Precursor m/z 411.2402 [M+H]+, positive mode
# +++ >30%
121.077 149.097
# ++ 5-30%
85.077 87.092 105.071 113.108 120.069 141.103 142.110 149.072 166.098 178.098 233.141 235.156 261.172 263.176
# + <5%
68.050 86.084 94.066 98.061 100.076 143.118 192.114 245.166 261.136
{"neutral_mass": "410.2318", "candidate_formulas": "C23H30N4O3 (+2.8 ppm), C19H35FO8 (+3.2 ppm), C17H35FN4O4S (-8.2 ppm), C11H27F5N10O (+9.7 ppm); 69 CHNOPSFCl formulas within 10 ppm", "formula": "C23H30N4O3", "smiles": "O=C(C(C)Oc1ccc(C)cc1C)N1CCN(C(=O)C2CCc3[nH]ncc3C2)CC1", "name": "2-(2,4-dimethylphenoxy)-1-[4-(4,5,6,7-tetrahydro-1H-indazole-5-carbonyl)piperazin-1-yl]propan-1-one", "instrument": "Bruker timsTOF Pro 2", "collision_energy": "40 eV", "ccs": "188.4"}
